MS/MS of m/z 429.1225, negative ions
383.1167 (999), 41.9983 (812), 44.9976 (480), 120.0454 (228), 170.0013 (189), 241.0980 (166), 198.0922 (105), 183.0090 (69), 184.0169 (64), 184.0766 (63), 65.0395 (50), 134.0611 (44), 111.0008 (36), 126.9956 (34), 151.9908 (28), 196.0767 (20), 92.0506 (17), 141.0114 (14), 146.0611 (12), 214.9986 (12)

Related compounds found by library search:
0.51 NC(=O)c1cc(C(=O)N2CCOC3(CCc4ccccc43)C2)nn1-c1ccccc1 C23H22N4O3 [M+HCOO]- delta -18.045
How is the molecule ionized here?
[M+HCOO]-
Which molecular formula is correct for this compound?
C21H21ClN2O3
Key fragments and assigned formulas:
383.1167 C21H20ClN2O3-, 120.0454 C7H6NO-, 41.9983 CNO-
Are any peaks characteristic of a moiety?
41.9983 = cyanate
Suggested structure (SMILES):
COc1cc(Cl)ccc1C(=O)N1CC2CC(NC(=O)c3ccccc3)C1C2
Instrument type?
Orbitrap ID-X, MSn scans merged into one pseudo-MS2
Collision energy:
NCE 15/20/40/60 merged
